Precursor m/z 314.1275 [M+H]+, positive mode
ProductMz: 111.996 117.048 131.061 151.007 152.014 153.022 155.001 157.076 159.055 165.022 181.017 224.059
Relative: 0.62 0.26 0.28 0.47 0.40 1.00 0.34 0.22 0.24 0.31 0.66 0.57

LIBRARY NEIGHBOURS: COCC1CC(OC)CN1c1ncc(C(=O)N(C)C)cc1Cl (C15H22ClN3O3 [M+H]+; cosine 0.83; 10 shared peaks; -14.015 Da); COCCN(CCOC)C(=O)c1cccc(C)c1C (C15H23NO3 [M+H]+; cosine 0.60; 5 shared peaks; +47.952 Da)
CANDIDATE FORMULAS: C13H12FN9 (+0.8 ppm), C12H25ClNO4P (-2.4 ppm), C14H20ClN3O3 (+2.9 ppm), C10H24N3O4PS (-7.3 ppm), C7H16F5N5O3 (+9.2 ppm); 38 CHNOPSFCl formulas within 10 ppm
FORMULA: C14H20ClN3O3
FRAGMENTS: 224.059 C10H11ClN3O+; 181.017 C8H6ClN2O+; 165.022 C8H6ClN2+; 155.001 C6H4ClN2O+; 153.022 C7H6ClN2+; 151.007 C7H4ClN2+; 131.061 C8H7N2+; 111.996 C5H3ClN+
GROUPS: amide, alcohol, methoxy, pyridine, pyrrolidine, aryl chloride
SMILES: COC1CC(CO)N(c2ncc(C(=O)N(C)C)cc2Cl)C1
INSTRUMENT: Bruker timsTOF Pro 2
COLLISION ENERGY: 60 eV
CCS: 173.8
